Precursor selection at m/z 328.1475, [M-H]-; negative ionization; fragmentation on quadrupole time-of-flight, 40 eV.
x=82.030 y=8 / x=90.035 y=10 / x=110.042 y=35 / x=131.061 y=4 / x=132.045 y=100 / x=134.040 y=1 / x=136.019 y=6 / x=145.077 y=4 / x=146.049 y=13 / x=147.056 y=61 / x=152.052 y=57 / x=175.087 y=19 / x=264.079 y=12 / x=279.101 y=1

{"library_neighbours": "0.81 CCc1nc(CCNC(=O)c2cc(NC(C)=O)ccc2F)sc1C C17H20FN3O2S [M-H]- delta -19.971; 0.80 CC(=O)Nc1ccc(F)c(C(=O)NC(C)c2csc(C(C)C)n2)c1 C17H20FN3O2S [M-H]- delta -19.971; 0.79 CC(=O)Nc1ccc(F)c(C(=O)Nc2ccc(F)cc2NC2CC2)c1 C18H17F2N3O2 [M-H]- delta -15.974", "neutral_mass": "329.1540", "formula": "C18H20FN3O2", "precursor_ion": "C18H19FN3O2-", "smiles": "Fc1ccc(NC(C)=O)cc1C(=O)Nc1ccc(C)cc1NCC"}
